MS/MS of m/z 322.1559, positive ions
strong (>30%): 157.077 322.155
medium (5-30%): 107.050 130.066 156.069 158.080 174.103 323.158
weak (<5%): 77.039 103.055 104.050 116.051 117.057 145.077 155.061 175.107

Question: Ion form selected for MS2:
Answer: [M+H]+
Question: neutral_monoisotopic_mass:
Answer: 321.1477
Question: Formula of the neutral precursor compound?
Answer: C19H19N3O2
Question: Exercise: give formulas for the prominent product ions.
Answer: 174.103 C10H12N3+; 157.077 C10H9N2+; 156.069 C10H8N2+
Question: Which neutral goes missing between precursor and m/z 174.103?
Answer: C9H8O2
Question: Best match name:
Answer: 3-(4-hydroxyphenyl)-N-[(1-phenyl-1H-imidazol-2-yl)methyl]propanamide
Question: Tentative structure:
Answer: O=C(CCc1ccc(O)cc1)NCc1nccn1-c1ccccc1
Question: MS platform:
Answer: Bruker timsTOF Pro 2
Question: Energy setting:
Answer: 20/40/60 eV combined
Question: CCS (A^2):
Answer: 171.5
